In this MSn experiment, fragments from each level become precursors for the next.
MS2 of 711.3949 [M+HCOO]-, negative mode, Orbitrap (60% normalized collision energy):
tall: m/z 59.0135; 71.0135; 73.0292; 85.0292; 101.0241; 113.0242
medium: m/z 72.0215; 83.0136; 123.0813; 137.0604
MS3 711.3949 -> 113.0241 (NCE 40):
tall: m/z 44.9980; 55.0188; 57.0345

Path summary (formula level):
C37H59O13- -(C32H54O10)-> C5H5O3-
Formula	C36H58O11
Class	Steroidal glycosides
Smiles	CC12C(=O)CC3(C)C(C(C)(O)C(O)CC=C(C)C)C(O)CC3(C)C1CC=C1C2CC(O)C(OC2OC(CO)C(O)C(O)C2O)C1(C)C
